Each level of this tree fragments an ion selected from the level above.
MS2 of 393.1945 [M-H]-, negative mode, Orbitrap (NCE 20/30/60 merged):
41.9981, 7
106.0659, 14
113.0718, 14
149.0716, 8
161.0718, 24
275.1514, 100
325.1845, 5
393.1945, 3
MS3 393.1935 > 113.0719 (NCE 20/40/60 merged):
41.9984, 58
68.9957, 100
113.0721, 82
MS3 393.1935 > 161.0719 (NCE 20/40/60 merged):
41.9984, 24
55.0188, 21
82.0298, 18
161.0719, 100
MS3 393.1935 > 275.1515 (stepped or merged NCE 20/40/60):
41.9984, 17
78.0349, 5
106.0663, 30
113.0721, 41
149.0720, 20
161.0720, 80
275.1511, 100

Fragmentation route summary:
C22H25N4O3- -(C17H16N2O2)-> C5H9N2O-
C22H25N4O3- -(C13H16N2O2)-> C9H9N2O-
C22H25N4O3- -(C8H6O)-> C14H19N4O2-
What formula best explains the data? C22H26N4O3
Give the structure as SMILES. N(Cc1cccnc1)C(=O)CCNC(=O)C1CCCN1C(=O)Cc1ccccc1
